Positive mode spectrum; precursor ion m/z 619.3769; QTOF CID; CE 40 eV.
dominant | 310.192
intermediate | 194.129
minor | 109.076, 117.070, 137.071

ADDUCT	[2M+H]+
FORMULA	C19H23N3O
FRAGMENTS	310.192 C19H24N3O+, 194.129 C10H16N3O+, 137.071 C7H9N2O+
SMILES	Cc1n[nH]c(C)c1CC(=O)N(C1CC1)C1CCc2ccccc21
